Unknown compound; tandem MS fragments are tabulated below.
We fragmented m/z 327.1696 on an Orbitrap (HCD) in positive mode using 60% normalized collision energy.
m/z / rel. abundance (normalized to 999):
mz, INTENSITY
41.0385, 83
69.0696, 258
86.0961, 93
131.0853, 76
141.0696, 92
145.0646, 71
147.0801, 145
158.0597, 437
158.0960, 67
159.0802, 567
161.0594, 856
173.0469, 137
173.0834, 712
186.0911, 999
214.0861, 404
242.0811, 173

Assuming [M+H]+, subtracting the adduct gives 327.1696 - 1.0073 = 326.1623 Da for the neutral.
How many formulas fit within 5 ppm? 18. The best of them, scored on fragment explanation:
C13H23N6O2P +1.0 ppm, 89%
C9H20F2N8O3 -1.0 ppm, 94%
C19H22N2O3 -2.2 ppm, 100%
C12H19FN8O2 +2.5 ppm, 97%
Best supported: C19H22N2O3, mass error -2.2 ppm, RDBE 10.
My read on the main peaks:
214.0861 C13H12NO2+, loss of C6H11NO
186.0911 C12H12NO+, loss of C7H11NO2
173.0834 C11H11NO+, loss of C8H12NO2
158.0597 C10H8NO+, loss of C9H15NO2
69.0696 C5H9+, loss of C14H14N2O3
The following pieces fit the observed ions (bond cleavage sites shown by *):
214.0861 *Cc1cc(-c2ccc3c(c2)CC(C)O3)on1
69.0696 *C1CCCC1
Result: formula C19H22N2O3, SMILES CC1Cc2cc(-c3cc(CC(=O)NC4CCCC4)no3)ccc2O1
